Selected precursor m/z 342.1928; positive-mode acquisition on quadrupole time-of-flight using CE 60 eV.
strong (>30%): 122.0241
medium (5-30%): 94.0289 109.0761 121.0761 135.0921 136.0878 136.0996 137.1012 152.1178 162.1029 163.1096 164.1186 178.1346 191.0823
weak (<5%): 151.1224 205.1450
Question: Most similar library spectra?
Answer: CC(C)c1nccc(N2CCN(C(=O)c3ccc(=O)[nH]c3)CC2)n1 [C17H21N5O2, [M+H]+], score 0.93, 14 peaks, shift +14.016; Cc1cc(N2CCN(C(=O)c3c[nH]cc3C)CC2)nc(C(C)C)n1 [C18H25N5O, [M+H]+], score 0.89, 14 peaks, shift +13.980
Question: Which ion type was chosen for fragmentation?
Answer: [M+H]+
Question: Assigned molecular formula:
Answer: C18H23N5O2
Question: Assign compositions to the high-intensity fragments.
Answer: 191.0823 C10H11N2O2+; 178.1346 C10H16N3+; 164.1186 C9H14N3+; 162.1029 C9H12N3+; 152.1178 C8H14N3+; 136.0996 C8H12N2+; 122.0241 C6H4NO2+; 94.0289 C5H4NO+
Question: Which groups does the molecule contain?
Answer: amide; pyridine; piperazine; pyrimidine
Question: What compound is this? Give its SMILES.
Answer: Cc1cc(N2CCN(C(=O)c3ccc(O)nc3)CC2)nc(C(C)C)n1
